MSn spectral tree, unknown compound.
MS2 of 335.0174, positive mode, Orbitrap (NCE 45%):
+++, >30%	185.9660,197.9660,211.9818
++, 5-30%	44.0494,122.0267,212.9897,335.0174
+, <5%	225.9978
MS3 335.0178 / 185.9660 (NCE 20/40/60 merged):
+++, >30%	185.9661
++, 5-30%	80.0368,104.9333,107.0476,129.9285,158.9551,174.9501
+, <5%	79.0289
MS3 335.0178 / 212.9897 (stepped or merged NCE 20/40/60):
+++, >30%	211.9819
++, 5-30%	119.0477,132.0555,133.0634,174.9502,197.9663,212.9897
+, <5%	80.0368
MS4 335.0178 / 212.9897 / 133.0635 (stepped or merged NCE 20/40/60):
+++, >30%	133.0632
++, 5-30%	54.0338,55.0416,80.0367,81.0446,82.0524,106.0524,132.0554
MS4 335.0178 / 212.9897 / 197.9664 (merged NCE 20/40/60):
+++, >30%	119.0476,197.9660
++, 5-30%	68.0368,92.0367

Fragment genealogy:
C10H16BrN4O2S+, minus C5H11NO2S gives C5H5BrN3+
C10H16BrN4O2S+, minus C3H8NO2S gives C7H8BrN3+, minus BrH gives C7H7N3+
C10H16BrN4O2S+, minus C3H8NO2S gives C7H8BrN3+, minus CH3 gives C6H5BrN3+
ADDUCT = [M+H]+
FORMULA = C10H15BrN4O2S
NAME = N-{[1-(5-bromopyrimidin-2-yl)azetidin-3-yl]methyl}-N-methylmethanesulfonamide
SMILES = CN(CC1CN(c2ncc(Br)cn2)C1)S(C)(=O)=O
